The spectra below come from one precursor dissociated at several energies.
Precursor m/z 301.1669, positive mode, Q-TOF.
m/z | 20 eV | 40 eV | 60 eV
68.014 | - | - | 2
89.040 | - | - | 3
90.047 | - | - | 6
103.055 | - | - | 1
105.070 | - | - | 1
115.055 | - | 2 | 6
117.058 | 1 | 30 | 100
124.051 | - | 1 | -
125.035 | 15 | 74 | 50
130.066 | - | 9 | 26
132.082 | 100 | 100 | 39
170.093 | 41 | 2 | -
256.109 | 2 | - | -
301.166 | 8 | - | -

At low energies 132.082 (C9H10N+) dominates the spectrum; 117.058 (C8H7N+) does so at high energies.
Fragmented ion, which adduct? [M+H]+
What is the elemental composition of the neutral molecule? C16H20N4O2
SMILES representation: CCN(C(=O)c1cc(O)n(C)n1)C1CCCc2cccnc21
